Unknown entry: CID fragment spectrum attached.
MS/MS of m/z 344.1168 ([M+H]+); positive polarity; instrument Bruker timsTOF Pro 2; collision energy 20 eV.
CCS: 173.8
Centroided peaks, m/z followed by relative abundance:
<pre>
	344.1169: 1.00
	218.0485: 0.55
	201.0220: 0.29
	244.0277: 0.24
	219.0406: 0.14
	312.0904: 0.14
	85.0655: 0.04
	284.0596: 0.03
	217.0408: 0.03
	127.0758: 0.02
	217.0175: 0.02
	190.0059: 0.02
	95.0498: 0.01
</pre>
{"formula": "C18H18ClN3O2", "smiles": "COCC1(Cc2nc(Cc3ccc(Cl)c4cccnc34)no2)CC1"}
